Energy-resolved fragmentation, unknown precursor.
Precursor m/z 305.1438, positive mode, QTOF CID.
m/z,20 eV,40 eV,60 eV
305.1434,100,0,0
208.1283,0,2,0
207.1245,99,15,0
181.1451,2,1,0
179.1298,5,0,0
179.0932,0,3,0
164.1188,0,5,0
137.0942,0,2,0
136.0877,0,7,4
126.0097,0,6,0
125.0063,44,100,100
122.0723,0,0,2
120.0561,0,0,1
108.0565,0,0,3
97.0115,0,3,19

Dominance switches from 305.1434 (C15H21N4OS+) to 125.0063 (C6H5OS+) across the collision energy range.
adduct	[M+H]+
fragments	207.1245 C10H15N4O+; 125.0063 C6H5OS+; 97.0115 C5H5S+
formula	C15H20N4OS
smiles	CCn1cnnc1C1CCN(C(=O)c2ccc(C)s2)CC1
